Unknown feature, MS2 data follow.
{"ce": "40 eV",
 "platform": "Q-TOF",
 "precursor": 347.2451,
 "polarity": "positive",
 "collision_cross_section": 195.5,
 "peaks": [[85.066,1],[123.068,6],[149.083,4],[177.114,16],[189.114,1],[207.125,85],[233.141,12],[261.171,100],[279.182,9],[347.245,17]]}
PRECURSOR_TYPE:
[M+H]+
Elemental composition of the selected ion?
C19H31N4O2+
Top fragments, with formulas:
261.171 C14H21N4O+, 207.125 C10H15N4O+, 177.114 C9H13N4+
Formula:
C19H30N4O2
Functional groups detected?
aniline nitrogen, piperidine, pyrimidine
Give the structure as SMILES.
c1cc(NC2CCCOC2)nc(N2CCC(OC3CCCC3)CC2)n1
Can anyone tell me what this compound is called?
2-[4-(cyclopentyloxy)piperidin-1-yl]-N-(oxan-3-yl)pyrimidin-4-amine
